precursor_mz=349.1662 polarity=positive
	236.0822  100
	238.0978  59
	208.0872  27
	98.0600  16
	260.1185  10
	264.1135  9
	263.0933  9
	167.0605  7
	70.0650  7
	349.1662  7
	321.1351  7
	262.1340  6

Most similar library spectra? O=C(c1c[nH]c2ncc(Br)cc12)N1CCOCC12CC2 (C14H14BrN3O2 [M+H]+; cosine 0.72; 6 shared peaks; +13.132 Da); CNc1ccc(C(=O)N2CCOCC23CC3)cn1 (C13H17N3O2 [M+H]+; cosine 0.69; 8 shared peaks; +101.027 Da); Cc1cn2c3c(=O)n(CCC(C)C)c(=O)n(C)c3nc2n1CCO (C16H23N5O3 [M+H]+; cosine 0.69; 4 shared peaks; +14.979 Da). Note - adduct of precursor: [M+H]+. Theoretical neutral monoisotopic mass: 348.1586. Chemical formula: C20H20N4O2. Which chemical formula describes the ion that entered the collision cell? C20H21N4O2+. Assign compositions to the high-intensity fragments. 238.0978 C14H12N3O+, 236.0822 C14H10N3O+, 208.0872 C13H10N3+. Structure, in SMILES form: C1CN(C(=O)c2cnc3c(c2)c(C)nn3-c2ccccc2)C2(CC2)CO1. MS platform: Orbitrap ID-X. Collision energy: NCE 45.
